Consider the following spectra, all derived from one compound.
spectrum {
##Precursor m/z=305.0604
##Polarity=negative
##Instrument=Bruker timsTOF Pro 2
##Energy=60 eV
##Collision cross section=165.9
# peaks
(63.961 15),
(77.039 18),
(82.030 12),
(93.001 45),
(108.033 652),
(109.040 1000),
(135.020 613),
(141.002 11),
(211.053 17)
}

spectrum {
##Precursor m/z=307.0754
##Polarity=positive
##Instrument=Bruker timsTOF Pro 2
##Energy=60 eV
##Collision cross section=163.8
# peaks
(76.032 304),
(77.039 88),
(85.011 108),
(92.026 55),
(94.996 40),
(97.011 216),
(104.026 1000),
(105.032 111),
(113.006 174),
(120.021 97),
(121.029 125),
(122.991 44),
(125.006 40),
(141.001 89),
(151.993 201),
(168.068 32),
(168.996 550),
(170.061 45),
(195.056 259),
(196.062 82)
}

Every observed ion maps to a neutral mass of 306.0677 from 305.0604 as [M-H]-; 306.0681 from 307.0754 as [M+H]+.
1. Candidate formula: C14H14N2O4S
2. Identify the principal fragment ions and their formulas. from the [M-H]- precursor, 135.020 C6H3N2O2-; 109.040 C5H5N2O-; 108.033 C5H4N2O-; 93.001 C2H5O2S-
3. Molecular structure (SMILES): CCS(=O)(=O)c1ccccc1C(=O)Nc1cnccc1O
